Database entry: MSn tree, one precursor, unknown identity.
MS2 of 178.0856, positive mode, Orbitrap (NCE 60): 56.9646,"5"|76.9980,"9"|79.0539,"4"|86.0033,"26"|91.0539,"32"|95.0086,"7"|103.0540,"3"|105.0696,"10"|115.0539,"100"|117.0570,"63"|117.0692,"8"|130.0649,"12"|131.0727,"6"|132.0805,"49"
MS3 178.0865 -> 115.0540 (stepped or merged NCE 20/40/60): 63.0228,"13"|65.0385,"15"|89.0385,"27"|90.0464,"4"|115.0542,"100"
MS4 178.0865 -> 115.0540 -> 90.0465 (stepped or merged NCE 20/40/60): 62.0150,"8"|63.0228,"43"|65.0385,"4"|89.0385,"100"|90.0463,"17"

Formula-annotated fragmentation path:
C10H12NO2+ -(CH5NO2)-> C9H7+ -(C2H)-> C7H6+
1. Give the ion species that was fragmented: [M+H]+
2. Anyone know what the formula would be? C10H11NO2
3. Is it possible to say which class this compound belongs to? Carboxylic acids and derivatives
4. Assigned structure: NC1(C(=O)O)Cc2ccccc2C1
